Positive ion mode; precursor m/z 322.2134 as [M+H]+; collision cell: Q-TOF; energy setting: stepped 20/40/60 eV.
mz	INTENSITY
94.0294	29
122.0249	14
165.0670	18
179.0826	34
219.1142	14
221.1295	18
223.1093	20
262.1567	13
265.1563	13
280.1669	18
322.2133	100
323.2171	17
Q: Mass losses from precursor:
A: C3H6 (propene) to 280.1669
Q: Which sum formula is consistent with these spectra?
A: C17H27N3O3
Q: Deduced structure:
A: C(=O)(c1ncccc1OC(C)C)N1CC(C)N(CCO)C(C)C1
